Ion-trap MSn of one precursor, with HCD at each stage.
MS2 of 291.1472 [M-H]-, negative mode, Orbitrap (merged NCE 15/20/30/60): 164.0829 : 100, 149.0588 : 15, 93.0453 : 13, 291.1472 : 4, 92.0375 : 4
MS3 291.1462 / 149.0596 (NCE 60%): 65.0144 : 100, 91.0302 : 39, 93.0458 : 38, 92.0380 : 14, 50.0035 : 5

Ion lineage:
C14H19N4O3-, minus C7H12NO2 gives C7H7N3O-
formula	C14H20N4O3
smiles	CN(C)C(=O)c1cc(NC(=O)NC2(C)CCOC2)ccn1
